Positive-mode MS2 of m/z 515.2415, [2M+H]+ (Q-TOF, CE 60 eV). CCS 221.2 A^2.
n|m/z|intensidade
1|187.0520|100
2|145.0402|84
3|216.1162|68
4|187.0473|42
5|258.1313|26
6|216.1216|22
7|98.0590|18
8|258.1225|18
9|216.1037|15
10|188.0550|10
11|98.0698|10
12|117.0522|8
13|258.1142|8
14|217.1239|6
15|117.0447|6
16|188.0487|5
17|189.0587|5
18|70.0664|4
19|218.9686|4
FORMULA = C14H15N3O2
FRAGMENTS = 258.1225 C14H16N3O2+, 187.0520 C10H7N2O2+, 145.0402 C8H5N2O+, 117.0447 C7H5N2+, 98.0590 C5H8NO+, 70.0664 C4H8N+
DIAGNOSTIC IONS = 70.0664 = pyrrolinium (proline/pyrrolidine immonium)
SMILES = Cc1nc(-c2cccc(C(=O)N3CCCC3)c2)no1
NAME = 5-methyl-3-[3-(pyrrolidine-1-carbonyl)phenyl]-1,2,4-oxadiazole
